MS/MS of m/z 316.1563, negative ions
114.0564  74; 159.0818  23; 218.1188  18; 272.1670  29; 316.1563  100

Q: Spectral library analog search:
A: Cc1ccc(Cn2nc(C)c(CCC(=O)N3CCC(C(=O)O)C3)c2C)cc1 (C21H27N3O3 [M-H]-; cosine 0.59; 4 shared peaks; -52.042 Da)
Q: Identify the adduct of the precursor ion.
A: [M-H]-
Q: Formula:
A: C18H23NO4
Q: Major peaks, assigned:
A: 272.1670 C17H22NO2-, 218.1188 C13H16NO2-, 159.0818 C11H11O-, 114.0564 C5H8NO2-
Q: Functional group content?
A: carboxylic acid; amide; methoxy; benzene ring; pyrrolidine
Q: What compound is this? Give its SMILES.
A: COc1ccc2c(c1)CCCC2CC(=O)N1CCC(C(=O)O)C1
Q: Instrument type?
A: Bruker timsTOF Pro 2
Q: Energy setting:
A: 20/40/60 eV combined
Q: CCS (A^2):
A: 175.7
